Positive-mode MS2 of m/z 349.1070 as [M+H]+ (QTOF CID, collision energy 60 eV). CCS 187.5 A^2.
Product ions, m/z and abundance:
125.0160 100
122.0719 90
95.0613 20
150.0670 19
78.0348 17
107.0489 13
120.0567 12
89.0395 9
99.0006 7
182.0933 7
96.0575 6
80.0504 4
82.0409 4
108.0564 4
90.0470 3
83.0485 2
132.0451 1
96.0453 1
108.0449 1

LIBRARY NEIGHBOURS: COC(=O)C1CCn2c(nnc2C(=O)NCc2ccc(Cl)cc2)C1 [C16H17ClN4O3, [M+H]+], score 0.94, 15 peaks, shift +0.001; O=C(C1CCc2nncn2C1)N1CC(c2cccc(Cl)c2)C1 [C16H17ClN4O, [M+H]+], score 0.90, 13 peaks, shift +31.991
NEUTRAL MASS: 348.0989
FORMULA: C16H17ClN4O3
FRAGMENTS: 150.0670 C7H8N3O+; 125.0160 C7H6Cl+; 122.0719 C6H8N3+; 108.0564 C5H6N3+; 96.0575 C4H6N3+; 90.0470 C7H6+; 89.0395 C7H5+; 82.0409 C3H4N3+
DIAGNOSTIC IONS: 125.0160 = chlorobenzyl
SMILES: COC(=O)C1CCc2nnc(C(=O)NCc3ccc(Cl)cc3)n2C1
NAME: methyl 3-{[(4-chlorophenyl)methyl]carbamoyl}-5H,6H,7H,8H-[1,2,4]triazolo[4,3-a]pyridine-6-carboxylate
